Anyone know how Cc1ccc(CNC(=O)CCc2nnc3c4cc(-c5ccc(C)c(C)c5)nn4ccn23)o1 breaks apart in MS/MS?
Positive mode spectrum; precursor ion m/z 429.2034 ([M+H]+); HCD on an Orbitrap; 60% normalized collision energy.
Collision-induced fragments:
318.136	5
290.141	2
276.124	30
95.049	100
67.054	3
43.018	2
